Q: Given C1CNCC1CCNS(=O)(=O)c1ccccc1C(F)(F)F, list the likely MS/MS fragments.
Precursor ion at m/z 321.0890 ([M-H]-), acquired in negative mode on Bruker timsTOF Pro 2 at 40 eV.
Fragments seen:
(63.9624 8) [O2S-];(64.9711 26) [HO2S-];(68.9960 16) [CF3-];(141.0007 5) [C6H5O2S-];(145.0276 91) [C7H4F3-];(147.0490 72) [C6H11O2S-];(155.0734 6);(160.0373 10);(161.0238 6);(168.0820 5);(197.1076 5);(215.0977 5);(217.1154 100);(251.0857 18) [C12H15N2O2S-]
Collision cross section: 167.0
